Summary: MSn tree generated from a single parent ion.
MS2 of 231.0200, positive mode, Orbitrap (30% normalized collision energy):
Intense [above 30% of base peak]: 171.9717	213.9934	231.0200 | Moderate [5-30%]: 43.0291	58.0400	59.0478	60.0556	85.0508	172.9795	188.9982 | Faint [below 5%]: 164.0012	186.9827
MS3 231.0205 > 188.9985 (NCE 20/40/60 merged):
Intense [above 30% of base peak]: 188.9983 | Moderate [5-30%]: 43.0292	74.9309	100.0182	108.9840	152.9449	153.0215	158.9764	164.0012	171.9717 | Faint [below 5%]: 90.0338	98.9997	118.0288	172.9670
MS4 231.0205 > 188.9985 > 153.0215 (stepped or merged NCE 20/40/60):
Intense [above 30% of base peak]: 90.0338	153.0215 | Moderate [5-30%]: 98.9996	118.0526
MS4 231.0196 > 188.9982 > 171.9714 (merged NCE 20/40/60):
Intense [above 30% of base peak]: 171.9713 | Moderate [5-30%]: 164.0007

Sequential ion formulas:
C8H9Cl2N4+ -(CH2N2)-> C7H7Cl2N2+ -(ClH)-> C7H6ClN2+
C8H9Cl2N4+ -(CH2N2)-> C7H7Cl2N2+ -(H3N)-> C7H4Cl2N+
The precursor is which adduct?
[M+H]+
What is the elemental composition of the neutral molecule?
C8H8Cl2N4
What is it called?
guanabenz
Enter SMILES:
NC(N)=NN=Cc1c(Cl)cccc1Cl
